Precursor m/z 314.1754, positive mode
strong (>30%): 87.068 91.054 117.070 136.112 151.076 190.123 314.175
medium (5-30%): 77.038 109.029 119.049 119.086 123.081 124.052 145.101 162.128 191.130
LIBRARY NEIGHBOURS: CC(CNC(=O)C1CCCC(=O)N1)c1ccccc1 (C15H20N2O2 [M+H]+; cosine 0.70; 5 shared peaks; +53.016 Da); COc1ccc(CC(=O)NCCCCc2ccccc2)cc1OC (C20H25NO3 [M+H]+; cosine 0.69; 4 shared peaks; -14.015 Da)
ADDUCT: [M+H]+
CANDIDATE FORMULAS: C10H25FN5O3P (+0.7 ppm), C19H23NO3 (+1.1 ppm), C13H29Cl2N3O (-2.1 ppm), C14H29F2NS2 (-9.0 ppm); 27 CHNOPSFCl formulas within 10 ppm
FORMULA: C19H23NO3
FRAGMENTS: 151.076 C9H11O2+, 136.112 C9H14N+, 117.070 C9H9+, 91.054 C7H7+, 87.068 C4H9NO+
SMILES: COc1ccc(OC(C)C(=O)NCCCc2ccccc2)cc1
INSTRUMENT: Bruker timsTOF Pro 2
COLLISION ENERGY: 20/40/60 eV combined
CCS: 175.4
